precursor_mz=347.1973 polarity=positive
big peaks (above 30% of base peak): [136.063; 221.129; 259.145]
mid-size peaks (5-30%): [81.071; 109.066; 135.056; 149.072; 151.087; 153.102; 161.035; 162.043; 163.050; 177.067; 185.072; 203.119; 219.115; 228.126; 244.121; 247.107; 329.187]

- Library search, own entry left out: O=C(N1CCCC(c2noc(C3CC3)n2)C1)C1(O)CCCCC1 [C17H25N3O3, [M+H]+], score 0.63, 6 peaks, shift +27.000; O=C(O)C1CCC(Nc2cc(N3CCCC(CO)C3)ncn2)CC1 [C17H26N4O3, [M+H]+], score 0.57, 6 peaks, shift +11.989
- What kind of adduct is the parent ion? [M+H]+
- What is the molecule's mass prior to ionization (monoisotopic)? 346.1893
- Possible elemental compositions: C16H27FN2O5 (-1.1 ppm), C19H26N2O4 (+2.2 ppm), C9H27FN8O3S (-3.1 ppm), C18H29F2O2P (+7.8 ppm); 39 CHNOPSFCl formulas within 10 ppm
- Formula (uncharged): C19H26N2O4
- Title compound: 2-(1-hydroxycyclopentyl)-N-(3,3,5-trimethyl-4-oxo-2,3,4,5-tetrahydro-1,5-benzoxazepin-7-yl)acetamide
- Structure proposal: CN1C(=O)C(C)(C)COc2ccc(NC(=O)CC3(O)CCCC3)cc21
- Instrument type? Bruker timsTOF Pro 2
- CE: 20/40/60 eV combined
- Collision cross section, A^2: 197.0
